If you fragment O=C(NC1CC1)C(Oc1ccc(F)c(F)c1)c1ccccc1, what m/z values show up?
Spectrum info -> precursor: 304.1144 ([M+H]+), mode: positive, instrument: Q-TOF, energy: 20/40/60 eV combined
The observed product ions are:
# Product m/z, I(rel)
77.0386, 9
91.0542, 14
103.0547, 36
127.0541, 7
128.0616, 10
129.0703, 23
131.0492, 20
141.0702, 4
146.0972, 35
151.0543, 12
170.0527, 37
171.0607, 47
191.0674, 7
199.0546, 13
201.0513, 14
204.0378, 7
219.0624, 100
